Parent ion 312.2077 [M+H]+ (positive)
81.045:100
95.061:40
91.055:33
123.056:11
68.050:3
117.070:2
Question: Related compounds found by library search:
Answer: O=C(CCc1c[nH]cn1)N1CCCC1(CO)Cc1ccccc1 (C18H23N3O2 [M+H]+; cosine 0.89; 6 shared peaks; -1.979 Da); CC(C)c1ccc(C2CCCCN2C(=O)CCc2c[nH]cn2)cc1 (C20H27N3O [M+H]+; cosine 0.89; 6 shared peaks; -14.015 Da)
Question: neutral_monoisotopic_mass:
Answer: 311.1998
Question: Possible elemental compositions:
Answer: C11H27ClFN7 (+1.2 ppm), C19H25N3O (+2.1 ppm), C14H25F4N3 (+6.3 ppm), C12H22FN9 (+7.1 ppm); 16 CHNOPSFCl formulas within 10 ppm
Question: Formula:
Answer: C19H25N3O
Question: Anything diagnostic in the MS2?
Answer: 91.055 = benzyl/tropylium
Question: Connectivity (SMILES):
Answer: c1ccccc1CC1CCCC1N(C)C(=O)CCc1c[nH]cn1
Question: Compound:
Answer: N-(2-benzylcyclopentyl)-3-(1H-imidazol-4-yl)-N-methylpropanamide
Question: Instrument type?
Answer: Bruker timsTOF Pro 2
Question: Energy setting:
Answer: 60 eV
Question: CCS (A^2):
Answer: 175.6
